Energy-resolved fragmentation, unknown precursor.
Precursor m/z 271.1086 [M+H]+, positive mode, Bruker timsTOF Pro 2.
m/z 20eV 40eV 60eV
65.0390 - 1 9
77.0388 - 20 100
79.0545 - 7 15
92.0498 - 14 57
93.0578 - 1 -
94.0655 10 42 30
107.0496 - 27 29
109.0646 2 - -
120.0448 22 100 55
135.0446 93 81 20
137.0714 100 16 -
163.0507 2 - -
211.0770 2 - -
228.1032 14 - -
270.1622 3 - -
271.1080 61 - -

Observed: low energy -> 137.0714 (C7H9N2O+) base peak; high energy -> 77.0388 (C6H5+) base peak.
Assign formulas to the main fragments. 228.1032 C14H14NO2+, 137.0714 C7H9N2O+, 135.0446 C8H7O2+, 120.0448 C7H6NO+, 107.0496 C7H7O+, 94.0655 C6H8N+, 92.0498 C6H6N+, 79.0545 C6H7+
Neutral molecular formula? C15H14N2O3
Any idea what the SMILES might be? Cc1ccc(O)c(C(=O)Nc2ccc(C(N)=O)cc2)c1
